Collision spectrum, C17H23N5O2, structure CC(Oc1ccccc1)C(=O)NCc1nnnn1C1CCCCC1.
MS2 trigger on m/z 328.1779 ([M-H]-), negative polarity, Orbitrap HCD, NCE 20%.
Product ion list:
dominant (above 30% of base peak): 123.0921	256.1558 [C14H18N5-]	285.1599	328.1770 [C17H22N5O2-]. intermediate (5-30%): 42.0093	93.0340 [C6H5O-]	234.1350 [C11H16N5O-]. minor (below 5%): 41.9980 [CNO-]	134.0603 [C8H8NO-]	174.0776 [C8H8N5-]	191.1181.
